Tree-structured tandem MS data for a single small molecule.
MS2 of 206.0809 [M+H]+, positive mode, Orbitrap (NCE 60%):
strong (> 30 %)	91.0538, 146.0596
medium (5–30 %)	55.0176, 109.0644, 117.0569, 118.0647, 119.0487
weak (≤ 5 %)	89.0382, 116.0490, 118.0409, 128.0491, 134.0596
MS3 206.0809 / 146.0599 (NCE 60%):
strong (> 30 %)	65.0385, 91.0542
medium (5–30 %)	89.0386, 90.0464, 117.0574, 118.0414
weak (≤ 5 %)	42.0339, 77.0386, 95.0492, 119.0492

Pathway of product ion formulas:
C11H12NO3+, minus C2H4O2 gives C9H8NO+
Candidate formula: C11H11NO3
Ontology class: Organoheterocyclic compounds / Isoindoles and derivatives
Assigned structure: O=C(O)CCN1Cc2ccccc2C1=O
